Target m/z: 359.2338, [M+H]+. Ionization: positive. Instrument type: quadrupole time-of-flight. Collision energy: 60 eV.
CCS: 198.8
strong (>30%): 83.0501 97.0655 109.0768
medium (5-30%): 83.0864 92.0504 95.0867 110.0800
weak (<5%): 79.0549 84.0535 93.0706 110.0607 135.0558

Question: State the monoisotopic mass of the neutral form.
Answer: 358.2256
Question: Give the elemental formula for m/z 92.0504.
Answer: C6H6N+
Question: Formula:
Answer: C21H30N2O3
Question: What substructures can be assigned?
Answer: amide, benzene ring
Question: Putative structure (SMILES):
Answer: CC(C(=O)Nc1cccc(NC(=O)C2CCCCC2)c1)C1CCOCC1
